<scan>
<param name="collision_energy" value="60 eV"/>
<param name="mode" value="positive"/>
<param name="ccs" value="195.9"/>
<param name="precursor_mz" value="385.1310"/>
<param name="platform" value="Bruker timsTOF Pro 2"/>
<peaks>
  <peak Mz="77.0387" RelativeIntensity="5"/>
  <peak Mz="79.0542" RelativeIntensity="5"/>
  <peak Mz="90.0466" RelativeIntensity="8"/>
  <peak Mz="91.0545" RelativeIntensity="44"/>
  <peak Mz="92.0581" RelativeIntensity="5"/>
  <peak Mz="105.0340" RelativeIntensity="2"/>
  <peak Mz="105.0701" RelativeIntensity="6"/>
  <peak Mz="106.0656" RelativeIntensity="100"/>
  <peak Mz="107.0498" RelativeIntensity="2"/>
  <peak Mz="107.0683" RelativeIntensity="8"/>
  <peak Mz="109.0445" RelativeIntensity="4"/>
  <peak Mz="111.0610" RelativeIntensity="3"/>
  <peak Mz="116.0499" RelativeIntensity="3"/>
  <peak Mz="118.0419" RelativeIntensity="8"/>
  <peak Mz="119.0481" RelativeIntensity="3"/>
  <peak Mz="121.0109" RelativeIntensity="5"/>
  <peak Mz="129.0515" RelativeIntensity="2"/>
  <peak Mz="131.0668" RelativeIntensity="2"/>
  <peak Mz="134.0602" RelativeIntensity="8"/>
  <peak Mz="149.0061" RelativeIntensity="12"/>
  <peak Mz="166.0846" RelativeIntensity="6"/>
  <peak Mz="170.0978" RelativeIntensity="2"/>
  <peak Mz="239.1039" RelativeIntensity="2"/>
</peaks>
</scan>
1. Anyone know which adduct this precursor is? [M+H]+
2. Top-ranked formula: C17H19F3N4OS
3. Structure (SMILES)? O=C(NC1CCCC(C(F)(F)F)C1)c1ccc(CSc2nnc[nH]2)cc1
